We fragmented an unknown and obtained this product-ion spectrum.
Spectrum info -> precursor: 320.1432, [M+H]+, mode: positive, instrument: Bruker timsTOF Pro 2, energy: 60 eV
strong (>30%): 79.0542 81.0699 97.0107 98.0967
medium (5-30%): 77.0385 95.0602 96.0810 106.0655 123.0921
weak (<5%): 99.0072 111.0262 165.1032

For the [M+H]+ case the neutral comes to 320.1432 - 1.0073 = 319.1359 Da.
Elemental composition C16H21N3O2S (+1.5 ppm, RDBE 8), picked from 42 formulas within 10 ppm.
The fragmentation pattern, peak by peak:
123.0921 C7H11N2+, loss of C9H11NO2S
106.0655 C7H8N+, loss of C9H14N2O2S
98.0967 C6H12N+, loss of C10H10N2O2S
97.0107 C5H5S+, loss of C11H17N3O2
96.0810 C6H10N+, loss of C10H12N2O2S
95.0602 C5H7N2+, loss of C11H15NO2S
81.0699 C6H9+, loss of C10H13N3O2S
79.0542 C6H7+, loss of C10H15N3O2S
77.0385 C6H5+, loss of C10H17N3O2S
The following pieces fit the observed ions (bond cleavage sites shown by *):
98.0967 *NC1(*)CCCCC1
97.0107 *Cc1cccs1
96.0810 *NC1(*)CCCCC1
81.0699 *C1(*)CCCCC1
Annotation: Cc1nc(C2(NC(=O)CCc3cccs3)CCCCC2)no1, C16H21N3O2S
